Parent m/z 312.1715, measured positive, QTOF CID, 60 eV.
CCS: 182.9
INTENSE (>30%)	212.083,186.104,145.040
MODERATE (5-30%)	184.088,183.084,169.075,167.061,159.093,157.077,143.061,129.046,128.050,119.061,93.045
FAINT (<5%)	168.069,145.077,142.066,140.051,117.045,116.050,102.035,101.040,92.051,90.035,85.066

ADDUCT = [M+H]+
FORMULA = C18H21N3O2
FRAGMENTS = 212.083 C12H10N3O+; 186.104 C11H12N3+; 184.088 C11H10N3+; 169.075 C11H9N2+; 128.050 C9H6N+
SMILES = COC1(CC(=O)Nc2ccc(-c3nccc(C)n3)cc2)CCC1
